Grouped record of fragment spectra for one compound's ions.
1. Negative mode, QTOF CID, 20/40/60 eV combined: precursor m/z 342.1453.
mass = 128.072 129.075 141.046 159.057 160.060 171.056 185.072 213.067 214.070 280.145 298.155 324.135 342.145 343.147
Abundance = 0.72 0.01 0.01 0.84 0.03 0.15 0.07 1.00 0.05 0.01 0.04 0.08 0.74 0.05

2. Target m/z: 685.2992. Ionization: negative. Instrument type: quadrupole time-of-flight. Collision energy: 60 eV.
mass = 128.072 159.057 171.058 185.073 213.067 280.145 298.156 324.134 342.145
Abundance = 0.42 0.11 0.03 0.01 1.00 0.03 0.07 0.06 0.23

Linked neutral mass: 343.1526 from 342.1453 as [M-H]-, 343.1532 from 685.2992 as [2M-H]-
1. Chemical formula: C18H21N3O4
2. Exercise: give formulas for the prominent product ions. from the [M-H]- precursor, 324.135 C18H18N3O3-, 213.067 C12H9N2O2-, 171.056 C10H7N2O-, 159.057 C9H7N2O-, 128.072 C6H10NO2-
3. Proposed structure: O=C(CCCc1nc2ccccc2c(=O)[nH]1)NC1(C(=O)O)CCCC1
